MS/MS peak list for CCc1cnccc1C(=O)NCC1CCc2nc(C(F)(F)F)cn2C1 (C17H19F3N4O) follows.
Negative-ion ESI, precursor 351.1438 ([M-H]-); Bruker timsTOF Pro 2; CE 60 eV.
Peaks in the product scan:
m/z 189.0651 / 24, 187.0483 / 4, 149.0489 / 2, 148.0258 / 100, 129.0262 / 8, 102.0165 / 3, 88.0002 / 11, 78.0353 / 14
